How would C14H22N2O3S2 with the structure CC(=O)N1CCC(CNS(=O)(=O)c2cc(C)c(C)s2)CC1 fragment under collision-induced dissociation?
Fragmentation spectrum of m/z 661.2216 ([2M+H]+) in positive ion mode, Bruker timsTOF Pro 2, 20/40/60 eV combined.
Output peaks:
short (≤ 5 %): 98.0964, 111.0271, 177.0698. medium (5–30 %): 174.9892. tall (> 30 %): 331.1148.
